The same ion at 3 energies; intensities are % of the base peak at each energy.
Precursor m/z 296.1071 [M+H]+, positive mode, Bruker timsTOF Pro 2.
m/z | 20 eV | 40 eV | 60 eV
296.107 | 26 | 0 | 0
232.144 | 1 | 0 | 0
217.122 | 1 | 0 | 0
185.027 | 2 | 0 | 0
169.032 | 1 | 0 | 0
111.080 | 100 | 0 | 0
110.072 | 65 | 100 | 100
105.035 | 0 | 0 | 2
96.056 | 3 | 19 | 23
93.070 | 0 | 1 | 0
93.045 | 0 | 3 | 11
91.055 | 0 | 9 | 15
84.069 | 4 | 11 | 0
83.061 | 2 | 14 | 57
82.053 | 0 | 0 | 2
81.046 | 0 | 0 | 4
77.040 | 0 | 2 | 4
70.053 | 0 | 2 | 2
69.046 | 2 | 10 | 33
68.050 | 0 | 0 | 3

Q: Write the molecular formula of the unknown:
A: C13H17N3O3S
Q: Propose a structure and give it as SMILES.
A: c1c(N(C)S(=O)(=O)c2cc(C)ccc2OC)cnn1C
